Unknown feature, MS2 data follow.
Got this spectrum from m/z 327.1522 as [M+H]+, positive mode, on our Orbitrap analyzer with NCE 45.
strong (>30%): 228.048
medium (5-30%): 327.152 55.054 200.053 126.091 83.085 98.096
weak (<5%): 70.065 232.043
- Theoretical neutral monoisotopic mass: 326.1453
- For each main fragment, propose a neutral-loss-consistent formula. 228.048 C13H10NOS+; 200.053 C12H10NS+; 55.054 C4H7+
- Molecular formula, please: C19H22N2OS
- What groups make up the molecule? amide, benzene ring, thiazole
- Identify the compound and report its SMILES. O=C(c1ccc(-c2csc(C3CC3)n2)cc1)N1CCCCCC1
- What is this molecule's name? 1-[4-(2-CYCLOPROPYL-1,3-THIAZOL-4-YL)BENZOYL]AZEPANE
